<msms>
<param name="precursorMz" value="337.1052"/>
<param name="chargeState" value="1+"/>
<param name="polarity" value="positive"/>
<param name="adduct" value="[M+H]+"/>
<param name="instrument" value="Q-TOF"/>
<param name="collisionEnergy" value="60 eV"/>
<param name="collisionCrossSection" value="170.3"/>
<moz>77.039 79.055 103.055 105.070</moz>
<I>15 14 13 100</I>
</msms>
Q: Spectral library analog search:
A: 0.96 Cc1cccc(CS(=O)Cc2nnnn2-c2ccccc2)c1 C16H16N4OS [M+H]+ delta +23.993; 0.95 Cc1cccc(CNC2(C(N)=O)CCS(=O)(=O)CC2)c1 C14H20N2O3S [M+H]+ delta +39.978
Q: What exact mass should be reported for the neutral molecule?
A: 336.0966
Q: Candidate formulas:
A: C10H17ClF4N4O2 (+0.9 ppm), C16H20N2O2S2 (+3.9 ppm), C12H20ClF3O5 (+8.3 ppm), C13H13F5N4O (-9.0 ppm); 93 CHNOPSFCl formulas within 10 ppm
Q: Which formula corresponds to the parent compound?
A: C16H20N2O2S2
Q: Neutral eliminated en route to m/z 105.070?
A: C8H12N2O2S2
Q: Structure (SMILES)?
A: C(c1ccccc1C)S(=O)(=O)N1CCCCC1c1nccs1
